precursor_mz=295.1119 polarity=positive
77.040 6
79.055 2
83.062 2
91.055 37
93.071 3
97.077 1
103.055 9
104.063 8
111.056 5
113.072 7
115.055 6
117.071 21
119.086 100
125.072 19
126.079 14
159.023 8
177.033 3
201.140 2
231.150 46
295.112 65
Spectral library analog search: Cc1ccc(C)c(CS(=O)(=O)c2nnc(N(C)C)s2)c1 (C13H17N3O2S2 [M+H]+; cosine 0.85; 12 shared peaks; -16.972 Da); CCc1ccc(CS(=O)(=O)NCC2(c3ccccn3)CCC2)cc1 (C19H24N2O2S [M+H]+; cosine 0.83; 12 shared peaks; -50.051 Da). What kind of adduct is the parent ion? [M+H]+. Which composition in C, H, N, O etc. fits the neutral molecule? C14H18N2O3S. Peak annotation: 119.086 C9H11+; 117.071 C9H9+; 113.072 C5H9N2O+; 111.056 C5H7N2O+; 104.063 C8H8+; 103.055 C8H7+; 91.055 C7H7+; 77.040 C6H5+. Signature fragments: 91.055 = benzyl/tropylium; 77.040 = phenyl. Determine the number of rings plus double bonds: 7. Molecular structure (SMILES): c1cc(CCS(=O)(=O)c2ncc(CO)n2C)ccc1C. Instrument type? Bruker timsTOF Pro 2. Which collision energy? 20/40/60 eV combined. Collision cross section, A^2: 160.3.
